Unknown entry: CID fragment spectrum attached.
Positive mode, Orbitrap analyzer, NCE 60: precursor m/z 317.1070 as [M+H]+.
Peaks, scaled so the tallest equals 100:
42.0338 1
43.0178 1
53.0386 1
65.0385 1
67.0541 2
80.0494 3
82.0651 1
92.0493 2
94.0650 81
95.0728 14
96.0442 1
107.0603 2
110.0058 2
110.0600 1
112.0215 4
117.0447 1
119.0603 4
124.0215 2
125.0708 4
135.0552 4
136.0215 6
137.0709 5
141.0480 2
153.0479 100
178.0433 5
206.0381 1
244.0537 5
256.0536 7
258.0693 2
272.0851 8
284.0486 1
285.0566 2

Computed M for [M+H]+: 317.1070 - 1.0073 = 316.0997
Exam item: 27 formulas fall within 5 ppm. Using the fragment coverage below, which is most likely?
C15H16N4O2S +1.0 ppm, 100%
C14H18ClFN2O3 +2.3 ppm, 93%
C12H17FN4O3S -2.6 ppm, 91%
C10H17ClN8S +3.7 ppm, 90%
C13H21N2O3PS -4.2 ppm, 89%
Anyone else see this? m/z 136.0215 fits C7H6NS+ from C15H16N4O2S but nothing from C14H18ClFN2O3.
Highest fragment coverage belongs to C15H16N4O2S, which deviates by +1.0 ppm and has RDBE 10.
Major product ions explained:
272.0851 C14H14N3OS+, loss of formamide (or NH3 + CO) (CH3NO)
256.0536 C13H10N3OS+, loss of C2H7NO
153.0479 C7H9N2S+, loss of C8H8N2O2
137.0709 C7H9N2O+, loss of C8H8N2OS
136.0215 C7H6NS+, loss of C8H11N3O2
95.0728 C6H9N+, loss of C9H8N3O2S
94.0650 C6H8N+, loss of C9H9N3O2S
Structural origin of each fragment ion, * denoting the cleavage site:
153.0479 *CSc1nc(C)cc(C)n1
137.0709 *Nc1oc(C)c(C)c1C#N
Formula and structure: C15H16N4O2S; c1(C)oc(NC(=O)CSc2nc(C)cc(C)n2)c(C#N)c1C
